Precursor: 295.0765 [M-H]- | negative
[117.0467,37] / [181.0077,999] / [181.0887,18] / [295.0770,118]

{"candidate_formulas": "C13H13F5O2 (+0.7 ppm), C13H14ClFN4O (-0.8 ppm), C13H16N2O4S (+2.4 ppm), C12H21ClO4S (-3.8 ppm), C10H15ClF2N4O2 (-4.7 ppm); 49 CHNOPSFCl formulas within 10 ppm", "formula": "C13H16N2O4S", "fragments": "181.0077 C7H5N2O2S-", "groups": "carboxylic acid, nitrile, sulfonamide, benzene ring", "smiles": "O=S(=O)(NCC(C)(CC)C(=O)O)c1cccc(C#N)c1", "name": "2-[(3-cyanobenzenesulfonamido)methyl]-2-methylbutanoic acid", "instrument": "Bruker timsTOF Pro 2", "collision_energy": "20 eV", "ccs": "166.0"}
